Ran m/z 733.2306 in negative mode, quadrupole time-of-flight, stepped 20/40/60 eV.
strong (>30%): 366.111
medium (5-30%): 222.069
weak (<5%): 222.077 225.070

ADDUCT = [2M-H]-
FORMULA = C18H22ClNO5
FRAGMENTS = 366.111 C18H21ClNO5-, 222.069 C12H13ClNO-
GROUPS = carboxylic acid, amide, methoxy, benzene ring, aryl chloride
SMILES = OC(=O)C1CC1C(=O)NCC1(c2cc(Cl)ccc2OC)CCOCC1
NAME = 2-({[4-(5-chloro-2-methoxyphenyl)oxan-4-yl]methyl}carbamoyl)cyclopropane-1-carboxylic acid
